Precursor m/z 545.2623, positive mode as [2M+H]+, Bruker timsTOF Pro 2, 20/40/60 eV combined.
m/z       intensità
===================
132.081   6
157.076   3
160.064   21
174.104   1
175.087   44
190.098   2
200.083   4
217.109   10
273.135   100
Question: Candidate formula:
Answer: C14H16N4O2
Question: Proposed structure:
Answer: CCc1nc(CNc2cccc3c2CCNC3=O)no1
